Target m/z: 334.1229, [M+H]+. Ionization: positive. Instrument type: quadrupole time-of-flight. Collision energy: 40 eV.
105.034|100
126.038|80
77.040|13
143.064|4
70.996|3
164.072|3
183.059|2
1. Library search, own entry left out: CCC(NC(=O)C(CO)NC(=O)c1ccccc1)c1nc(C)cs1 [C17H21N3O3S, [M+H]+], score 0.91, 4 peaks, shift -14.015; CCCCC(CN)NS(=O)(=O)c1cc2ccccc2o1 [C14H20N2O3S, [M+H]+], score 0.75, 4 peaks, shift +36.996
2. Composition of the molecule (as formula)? C16H19N3O3S
3. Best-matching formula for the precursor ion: C16H20N3O3S+
4. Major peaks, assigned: 143.064 C6H11N2S+; 126.038 C6H8NS+; 105.034 C7H5O+; 77.040 C6H5+
5. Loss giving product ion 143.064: C10H9NO3
6. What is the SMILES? CCc1nc(CNC(=O)C(CO)NC(=O)c2ccccc2)cs1
